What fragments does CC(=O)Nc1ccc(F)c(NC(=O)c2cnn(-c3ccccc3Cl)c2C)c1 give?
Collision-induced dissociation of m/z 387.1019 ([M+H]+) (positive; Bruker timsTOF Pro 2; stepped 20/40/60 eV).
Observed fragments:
intense (over 30%) at m/z 219.0325 [C11H8ClN2O+]; 387.1020 [C19H17ClFN4O2+]; 193.0513.
moderate (5 to 30%) at m/z 152.0234; 155.0609 [C10H7N2+]; 156.0684; 184.0636; 150.0108.
faint (up to 5%) at m/z 164.0263; 369.0909 [C19H15ClFN4O+].
